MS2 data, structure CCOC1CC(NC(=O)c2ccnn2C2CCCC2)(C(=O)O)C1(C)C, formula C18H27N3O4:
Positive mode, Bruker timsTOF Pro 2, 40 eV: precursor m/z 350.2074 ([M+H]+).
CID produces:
strong (>30%): 95.025 [C4H3N2O+] 96.082 [C6H10N+] 190.098 [C10H12N3O+]
medium (5-30%): 97.066 [C6H9O+] 124.076 [C7H10NO+] 125.097 [C8H13O+] 142.123 [C8H16NO+] 236.141 [C12H18N3O2+]
CCS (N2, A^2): 189.1
